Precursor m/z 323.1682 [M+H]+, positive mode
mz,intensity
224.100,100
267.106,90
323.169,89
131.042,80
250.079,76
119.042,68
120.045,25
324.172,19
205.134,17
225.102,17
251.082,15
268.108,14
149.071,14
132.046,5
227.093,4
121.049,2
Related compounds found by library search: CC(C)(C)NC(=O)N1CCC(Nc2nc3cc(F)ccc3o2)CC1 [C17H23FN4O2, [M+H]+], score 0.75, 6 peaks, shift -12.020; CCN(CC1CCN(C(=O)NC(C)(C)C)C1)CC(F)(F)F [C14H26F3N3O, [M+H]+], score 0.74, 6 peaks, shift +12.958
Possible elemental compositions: C16H20F2N4O (+1.3 ppm), C13H21F3N4O2 (-2.3 ppm), C19H19FN4 (+4.8 ppm); 31 CHNOPSFCl formulas within 10 ppm
What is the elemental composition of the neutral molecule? C16H20F2N4O
Ion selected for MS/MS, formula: C16H21F2N4O+
Main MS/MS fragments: 267.106 C12H13F2N4O+; 224.100 C11H12F2N3+; 131.042 C5H5F2N2+
Double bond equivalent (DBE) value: 8
What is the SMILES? CC(C)(C)NC(=O)c1ccc(NCc2nccn2C(F)F)cc1
Which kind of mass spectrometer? Bruker timsTOF Pro 2
Energy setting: 20 eV
Collision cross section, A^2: 183.3
